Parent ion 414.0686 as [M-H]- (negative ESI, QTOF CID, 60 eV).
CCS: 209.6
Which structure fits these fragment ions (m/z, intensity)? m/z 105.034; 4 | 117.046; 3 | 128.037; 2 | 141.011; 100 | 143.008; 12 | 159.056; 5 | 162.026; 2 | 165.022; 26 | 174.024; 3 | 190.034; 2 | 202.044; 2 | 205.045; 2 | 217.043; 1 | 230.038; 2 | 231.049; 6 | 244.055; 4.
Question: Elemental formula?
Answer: C20H18ClN3O3S
Question: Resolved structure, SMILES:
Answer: CC(=O)Nc1ccc(-c2csc(NC(=O)COc3cc(C)ccc3Cl)n2)cc1
